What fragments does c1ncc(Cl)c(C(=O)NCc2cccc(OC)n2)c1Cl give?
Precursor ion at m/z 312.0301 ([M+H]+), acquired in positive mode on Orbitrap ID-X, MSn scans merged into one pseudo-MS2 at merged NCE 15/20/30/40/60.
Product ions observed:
moderate (5–30 %):
95.049 173.951 [C6H2Cl2NO+] 79.054 145.956 [C5H2Cl2N+] 94.065 [C6H8N+] 53.038
intense (> 30 %):
312.030 [C13H12Cl2N3O2+] 140.070
